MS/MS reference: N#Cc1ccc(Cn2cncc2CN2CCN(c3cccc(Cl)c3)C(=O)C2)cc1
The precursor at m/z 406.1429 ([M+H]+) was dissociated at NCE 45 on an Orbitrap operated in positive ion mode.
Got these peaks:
over 30%: 81.0447	82.0525	116.0496	195.0686 | 5 to 30%: 56.0495	122.0714	154.0419	181.0530	184.0873	196.0871	209.0479	223.0637
